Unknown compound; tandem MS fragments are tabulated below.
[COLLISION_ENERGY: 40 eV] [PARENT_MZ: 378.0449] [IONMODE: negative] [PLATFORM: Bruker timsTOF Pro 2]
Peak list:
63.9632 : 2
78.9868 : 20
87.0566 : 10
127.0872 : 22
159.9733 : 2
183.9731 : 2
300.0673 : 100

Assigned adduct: [M-H]-. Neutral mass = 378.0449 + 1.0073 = 379.0522 Da.
Of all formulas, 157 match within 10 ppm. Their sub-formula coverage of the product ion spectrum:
C13H19ClN3O4PS -0.2 ppm, 100%
C14H19Cl2N3O3S -0.6 ppm, 100%
C12H15ClFN5O4S +1.2 ppm, 100%
C11H15FN5O5PS +1.6 ppm, 100%
Fragment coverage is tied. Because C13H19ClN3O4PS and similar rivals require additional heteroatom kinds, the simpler C14H19Cl2N3O3S is chosen (-0.6 ppm; RDBE 6).
Explaining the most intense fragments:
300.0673 C13H16Cl2N3O-, loss of CH2O2S
127.0872 C6H11N2O-, loss of C8H7Cl2NO2S
87.0566 C3H7N2O-, loss of C11H11Cl2NO2S
78.9868 CH3O2S-, loss of C13H15Cl2N3O
Structural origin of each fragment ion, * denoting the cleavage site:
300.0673 *N(C)CC(=O)NC1CCN(c2ccc(Cl)cc2Cl)C1
127.0872 *CC(=O)NC1CCN(*)C1
87.0566 *NC(=O)CN(*)C
78.9868 *S(C)(=O)=O
Hence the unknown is CN(CC(=O)NC1CCN(c2ccc(Cl)cc2Cl)C1)S(C)(=O)=O, corresponding to C14H19Cl2N3O3S.
